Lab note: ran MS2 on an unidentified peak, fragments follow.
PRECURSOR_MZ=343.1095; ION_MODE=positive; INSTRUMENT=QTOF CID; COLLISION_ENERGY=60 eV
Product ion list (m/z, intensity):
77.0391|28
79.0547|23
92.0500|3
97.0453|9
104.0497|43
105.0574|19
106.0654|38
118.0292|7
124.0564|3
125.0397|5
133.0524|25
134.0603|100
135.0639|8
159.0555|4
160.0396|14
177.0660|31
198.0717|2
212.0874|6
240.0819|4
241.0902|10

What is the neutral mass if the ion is [M+H]+? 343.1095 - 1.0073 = 342.1022 Da.
Formula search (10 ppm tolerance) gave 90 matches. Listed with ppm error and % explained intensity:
C11H15FN8O2S -0.1 ppm, 100%
C9H17F2N6O4P +1.5 ppm, 98%
C12H19N6O2PS -1.6 ppm, 98%
C18H15FN2O4 +1.9 ppm, 100%
C16H17F3N2OS +2.5 ppm, 99%
Tie-break: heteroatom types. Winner C18H15FN2O4 (+1.9 ppm, RDBE 12); runner-up C11H15FN8O2S needs more element kinds.
Product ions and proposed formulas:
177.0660 C9H9N2O2+, loss of C9H7FO2
134.0603 C8H8NO+, loss of C10H8FNO3
133.0524 C8H7NO+, loss of C10H9FNO3
106.0654 C7H8N+, loss of C11H8FNO4
104.0497 C7H6N+, loss of C11H10FNO4
79.0547 C6H7+, loss of C12H9FN2O4
77.0391 C6H5+, loss of C12H11FN2O4; phenyl
Portions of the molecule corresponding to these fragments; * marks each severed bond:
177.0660 *NC(=O)c1cc2nc(C)ccc2o1
134.0603 *c1cc2nc(C)ccc2o1
133.0524 *c1cc2nc(C)ccc2o1
79.0547 *c1ccc(*)cc1
The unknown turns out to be 3-(4-fluorophenyl)-3-({5-methylfuro[3,2-b]pyridin-2-yl}formamido)propanoic acid; its formula is C18H15FN2O4 and its SMILES is Cc1ccc2oc(C(=O)NC(CC(=O)O)c3ccc(F)cc3)cc2n1.
